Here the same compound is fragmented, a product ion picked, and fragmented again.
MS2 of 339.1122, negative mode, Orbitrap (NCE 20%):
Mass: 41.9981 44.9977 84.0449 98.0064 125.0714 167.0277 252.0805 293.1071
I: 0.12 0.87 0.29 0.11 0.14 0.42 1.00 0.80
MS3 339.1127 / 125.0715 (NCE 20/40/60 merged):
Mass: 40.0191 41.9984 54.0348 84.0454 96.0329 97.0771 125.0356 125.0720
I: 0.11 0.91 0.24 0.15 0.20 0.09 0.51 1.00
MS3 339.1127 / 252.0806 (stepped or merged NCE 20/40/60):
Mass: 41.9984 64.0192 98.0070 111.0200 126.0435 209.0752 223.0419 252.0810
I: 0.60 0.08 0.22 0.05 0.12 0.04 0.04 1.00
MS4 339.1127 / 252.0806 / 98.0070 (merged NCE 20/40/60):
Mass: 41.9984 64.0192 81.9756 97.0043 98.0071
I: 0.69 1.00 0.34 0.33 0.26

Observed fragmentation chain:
C14H19N4O4S-, minus C8H10N2O3S gives C6H9N2O-
Adduct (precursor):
[M+HCOO]-
What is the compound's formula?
C13H18N4O2S
Any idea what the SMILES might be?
CCc1onc(C)c1NC(=O)NC(C)c1ncc(C)s1
Compound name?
3-(5-ethyl-3-methyl-1,2-oxazol-4-yl)-1-[1-(5-methyl-1,3-thiazol-2-yl)ethyl]urea
